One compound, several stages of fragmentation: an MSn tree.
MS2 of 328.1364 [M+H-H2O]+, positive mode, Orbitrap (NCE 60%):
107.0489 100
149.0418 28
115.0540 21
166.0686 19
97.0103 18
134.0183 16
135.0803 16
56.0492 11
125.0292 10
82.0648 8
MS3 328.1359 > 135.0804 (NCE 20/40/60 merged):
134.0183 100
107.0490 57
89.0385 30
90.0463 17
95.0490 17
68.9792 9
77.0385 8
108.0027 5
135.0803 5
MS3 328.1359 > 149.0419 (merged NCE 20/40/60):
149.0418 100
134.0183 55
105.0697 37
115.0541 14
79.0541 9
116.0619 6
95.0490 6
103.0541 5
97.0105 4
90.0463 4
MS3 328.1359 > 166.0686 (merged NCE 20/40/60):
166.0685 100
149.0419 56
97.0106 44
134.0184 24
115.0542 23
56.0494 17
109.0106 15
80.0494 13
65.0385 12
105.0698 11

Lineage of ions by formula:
C19H22NO2S+ -(C10H11NOS)-> C9H11O+
C19H22NO2S+ -(C10H13NO2)-> C9H9S+
C19H22NO2S+ -(C10H10O2)-> C9H12NS+
MolecularFormula: C19H23NO3S. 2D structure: CCOc1ccc(CC(=O)NCC(O)(c2cccs2)C2CC2)cc1.
